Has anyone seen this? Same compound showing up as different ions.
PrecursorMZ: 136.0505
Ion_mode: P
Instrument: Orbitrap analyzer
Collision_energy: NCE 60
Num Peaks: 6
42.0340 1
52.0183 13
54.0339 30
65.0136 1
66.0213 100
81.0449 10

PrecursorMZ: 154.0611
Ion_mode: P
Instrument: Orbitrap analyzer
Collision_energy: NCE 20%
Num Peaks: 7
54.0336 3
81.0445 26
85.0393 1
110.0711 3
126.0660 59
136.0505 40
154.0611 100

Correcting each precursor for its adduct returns 153.0538 from 136.0505 as [M+H-H2O]+, 153.0538 from 154.0611 as [M+H]+.
Best-fit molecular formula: C6H7N3O2. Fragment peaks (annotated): from the [M+H-H2O]+ precursor, 81.0449 C4H5N2+. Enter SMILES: CNc1cnc(C(=O)O)cn1.
